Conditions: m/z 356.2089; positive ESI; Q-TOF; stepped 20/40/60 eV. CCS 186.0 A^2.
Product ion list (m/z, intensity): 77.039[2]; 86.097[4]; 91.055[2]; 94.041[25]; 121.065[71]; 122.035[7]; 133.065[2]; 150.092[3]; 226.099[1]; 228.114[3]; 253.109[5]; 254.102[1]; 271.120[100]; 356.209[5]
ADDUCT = [M+H]+
NEUTRAL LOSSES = C5H11N (piperidine) to 271.120
FORMULA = C19H25N5O2
GROUPS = amide; methoxy; tertiary amine; aniline nitrogen; benzene ring; piperidine
SMILES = COc1ccc(C(CNC(=O)c2nccnc2N)N2CCCCC2)cc1
